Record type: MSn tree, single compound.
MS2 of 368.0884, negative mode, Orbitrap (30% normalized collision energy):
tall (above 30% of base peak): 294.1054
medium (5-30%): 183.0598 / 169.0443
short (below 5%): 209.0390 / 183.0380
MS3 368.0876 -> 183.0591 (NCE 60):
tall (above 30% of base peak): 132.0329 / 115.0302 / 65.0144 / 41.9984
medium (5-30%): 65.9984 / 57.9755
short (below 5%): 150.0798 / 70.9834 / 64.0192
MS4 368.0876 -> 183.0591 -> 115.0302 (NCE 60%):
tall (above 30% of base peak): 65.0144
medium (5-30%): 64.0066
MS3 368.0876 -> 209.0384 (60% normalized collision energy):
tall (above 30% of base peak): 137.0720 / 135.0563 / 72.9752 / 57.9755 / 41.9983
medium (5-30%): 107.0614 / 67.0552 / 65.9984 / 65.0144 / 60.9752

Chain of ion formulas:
C16H16F2N3O3S- -(C7H7F2NO)-> C9H9N2O2S-
Ion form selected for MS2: [M-H]-. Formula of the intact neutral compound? C16H17F2N3O3S. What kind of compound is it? Anilides. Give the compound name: MMP-9-IN-1. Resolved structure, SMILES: CCCc1cc(=O)[nH]c(SCC(=O)Nc2ccc(OC(F)F)cc2)n1.
